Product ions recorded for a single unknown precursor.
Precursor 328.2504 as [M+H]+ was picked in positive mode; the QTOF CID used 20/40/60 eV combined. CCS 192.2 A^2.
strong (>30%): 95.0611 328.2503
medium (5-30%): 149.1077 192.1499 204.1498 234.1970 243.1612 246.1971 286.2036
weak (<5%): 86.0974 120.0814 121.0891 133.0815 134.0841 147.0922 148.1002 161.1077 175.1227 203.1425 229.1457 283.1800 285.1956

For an [M+H]+ ion, the uncharged species has mass 328.2504 - 1.0073 = 327.2431 Da.
With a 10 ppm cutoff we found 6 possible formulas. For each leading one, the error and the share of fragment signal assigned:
C16H30FN5O -1.0 ppm, 20%
C19H29N5 +2.5 ppm, 59%
C16H33N5S -7.8 ppm, 20%
Formula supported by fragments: C19H29N5, +2.5 ppm, RDBE 8.
Assigned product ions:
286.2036 C16H24N5+, loss of propene (C3H6)
246.1971 C15H24N3+, loss of C4H6N2
243.1612 C14H19N4+, loss of C5H11N
234.1970 C14H24N3+, loss of C5H6N2
192.1499 C11H18N3+, loss of C8H12N2
149.1077 C9H13N2+, loss of C10H17N3
95.0611 C5H7N2+, loss of C14H23N3
Cleaved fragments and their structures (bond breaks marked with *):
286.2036 *N1CCN(c2cc(C)cc(NCc3cnn(C)c3)c2)CC1
246.1971 *CNc1cc(C)cc(N2CCN(C(C)C)CC2)c1
234.1970 *Nc1cc(C)cc(N2CCN(C(C)C)CC2)c1
192.1499 *Nc1cc(C)cc(N2CCN(*)CC2)c1
These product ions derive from Cc1cc(NCc2cnn(C)c2)cc(N2CCN(C(C)C)CC2)c1, molecular formula C19H29N5.
